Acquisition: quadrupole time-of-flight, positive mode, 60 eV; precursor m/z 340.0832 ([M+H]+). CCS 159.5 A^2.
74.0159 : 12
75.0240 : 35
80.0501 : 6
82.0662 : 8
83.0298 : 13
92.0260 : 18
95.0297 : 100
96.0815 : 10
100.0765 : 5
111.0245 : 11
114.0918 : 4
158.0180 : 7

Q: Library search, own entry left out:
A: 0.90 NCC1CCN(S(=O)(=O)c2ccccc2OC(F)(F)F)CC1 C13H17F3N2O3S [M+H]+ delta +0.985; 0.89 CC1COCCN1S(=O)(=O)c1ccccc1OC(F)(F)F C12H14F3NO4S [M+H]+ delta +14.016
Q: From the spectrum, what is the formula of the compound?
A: C13H16F3NO4S
Q: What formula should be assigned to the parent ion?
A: C13H17F3NO4S+
Q: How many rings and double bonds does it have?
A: 5
Q: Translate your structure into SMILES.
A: CC1CN(S(=O)(=O)c2ccccc2OC(F)(F)F)CC1CO
